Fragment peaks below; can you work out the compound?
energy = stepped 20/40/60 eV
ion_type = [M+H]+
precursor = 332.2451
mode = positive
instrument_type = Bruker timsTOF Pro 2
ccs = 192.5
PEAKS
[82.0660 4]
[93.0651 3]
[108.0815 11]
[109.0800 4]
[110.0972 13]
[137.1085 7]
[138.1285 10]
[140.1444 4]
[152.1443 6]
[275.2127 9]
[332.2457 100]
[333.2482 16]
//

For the [M+H]+ case the neutral comes to 332.2451 - 1.0073 = 331.2378 Da.
Only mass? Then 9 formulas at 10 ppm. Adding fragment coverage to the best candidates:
C15H30FN5O2 -1.6 ppm, 67%
C18H29N5O +1.9 ppm, 78%
C16H34N3O2P -3.1 ppm, 63%
C15H33N5OS -8.3 ppm, 72%
C18H34FNOS +10.0 ppm, 55%
Fragment-based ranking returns C18H29N5O; error = +1.9 ppm, RDBE = 7.
Interpretation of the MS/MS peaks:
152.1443 C10H18N+, loss of C8H12N4O
140.1444 C9H18N+, loss of C9H12N4O
138.1285 C9H16N+, loss of C9H14N4O
110.0972 C7H12N+, loss of C11H18N4O
108.0815 C7H10N+, loss of C11H20N4O
82.0660 C5H8N+, loss of C13H22N4O
With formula C18H29N5O, the structure that explains the spectrum is O=C(Cn1cc(C2CCNCC2)nn1)N1CCCC2CCCCC21.
